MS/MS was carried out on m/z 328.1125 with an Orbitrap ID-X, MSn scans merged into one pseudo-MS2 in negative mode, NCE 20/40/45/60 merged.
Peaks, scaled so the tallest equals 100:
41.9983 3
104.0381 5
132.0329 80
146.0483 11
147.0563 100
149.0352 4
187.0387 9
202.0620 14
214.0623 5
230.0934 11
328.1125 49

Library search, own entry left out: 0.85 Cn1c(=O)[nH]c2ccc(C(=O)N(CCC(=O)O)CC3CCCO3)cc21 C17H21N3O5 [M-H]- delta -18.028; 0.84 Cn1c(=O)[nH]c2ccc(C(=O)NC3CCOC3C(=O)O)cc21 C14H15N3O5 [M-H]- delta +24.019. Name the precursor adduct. [M-H]-. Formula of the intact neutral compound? C17H19N3O2S. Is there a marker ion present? 41.9983 = cyanate. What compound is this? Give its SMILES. CC(CNC(=O)c1ccc2[nH]c(=O)n(C)c2c1)Cc1cccs1.
